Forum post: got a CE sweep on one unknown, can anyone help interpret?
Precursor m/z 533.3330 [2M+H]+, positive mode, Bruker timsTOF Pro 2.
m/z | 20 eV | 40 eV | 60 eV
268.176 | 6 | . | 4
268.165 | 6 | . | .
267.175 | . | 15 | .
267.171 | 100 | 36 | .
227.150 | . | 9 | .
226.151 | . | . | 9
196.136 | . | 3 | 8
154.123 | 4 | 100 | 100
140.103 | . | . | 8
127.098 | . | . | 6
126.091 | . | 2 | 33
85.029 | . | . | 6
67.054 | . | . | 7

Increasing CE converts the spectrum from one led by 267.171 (C14H23N2O3+) to one led by 154.123 (C9H16NO+).
{"fragments": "267.171 C14H23N2O3+, 154.123 C9H16NO+, 126.091 C7H12NO+", "formula": "C14H22N2O3", "smiles": "CC(=O)N1CC(C(=O)N2CCCOC3CCCC32)C1", "name": "1-{3-[(5aR,8aR)-octahydro-2H-cyclopenta[b][1,4]oxazepine-5-carbonyl]azetidin-1-yl}ethan-1-one"}
